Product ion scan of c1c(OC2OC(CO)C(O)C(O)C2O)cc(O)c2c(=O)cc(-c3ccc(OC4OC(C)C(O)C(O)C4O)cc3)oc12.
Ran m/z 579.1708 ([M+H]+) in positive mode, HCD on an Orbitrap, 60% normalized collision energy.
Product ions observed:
ABUNDANT: m/z 271.060 [C15H11O5+]
LESS ABUNDANT: m/z 153.018 [C7H5O4+]
